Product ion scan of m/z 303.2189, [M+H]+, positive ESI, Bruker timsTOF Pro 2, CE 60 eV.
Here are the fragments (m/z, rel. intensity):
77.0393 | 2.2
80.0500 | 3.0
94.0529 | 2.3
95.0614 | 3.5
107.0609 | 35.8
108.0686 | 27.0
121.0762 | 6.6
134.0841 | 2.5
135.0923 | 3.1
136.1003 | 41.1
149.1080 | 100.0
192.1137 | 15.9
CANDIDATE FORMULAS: C17H26N4O (+3.2 ppm), C17H34S2 (+4.7 ppm), C12H26F4N4 (+7.5 ppm); 9 CHNOPSFCl formulas within 10 ppm
FORMULA: C17H26N4O
FRAGMENTS: 192.1137 C10H14N3O+, 149.1080 C9H13N2+, 136.1003 C8H12N2+, 135.0923 C8H11N2+, 121.0762 C7H9N2+, 108.0686 C6H8N2+, 107.0609 C6H7N2+, 95.0614 C5H7N2+
RDBE: 7
SMILES: O=C(NCCc1cn2c(n1)CCCC2)NC(C1CC1)C1CC1
